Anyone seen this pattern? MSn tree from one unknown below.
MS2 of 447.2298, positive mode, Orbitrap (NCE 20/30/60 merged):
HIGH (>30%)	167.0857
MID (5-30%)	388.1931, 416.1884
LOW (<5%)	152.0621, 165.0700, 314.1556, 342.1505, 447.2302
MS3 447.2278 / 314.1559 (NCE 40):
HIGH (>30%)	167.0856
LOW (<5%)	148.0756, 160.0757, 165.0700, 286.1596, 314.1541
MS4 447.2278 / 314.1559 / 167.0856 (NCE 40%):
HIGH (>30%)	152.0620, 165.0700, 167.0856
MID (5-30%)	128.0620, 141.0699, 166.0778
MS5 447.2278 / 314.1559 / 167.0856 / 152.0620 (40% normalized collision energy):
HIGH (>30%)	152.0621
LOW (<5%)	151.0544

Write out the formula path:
C27H31N2O4+, minus C5H11NO3 gives C22H20NO+, minus C9H9NO gives C13H11+, minus CH3 gives C12H8+
1. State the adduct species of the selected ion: [M+H]+
2. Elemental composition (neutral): C27H30N2O4
3. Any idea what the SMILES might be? CCOC(=O)C12CCCC=C1N(Cc1ccc(-c3ccccc3)cc1)C(=O)C2CC(=O)NC
4. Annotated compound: Fumarate hydratase-IN-1
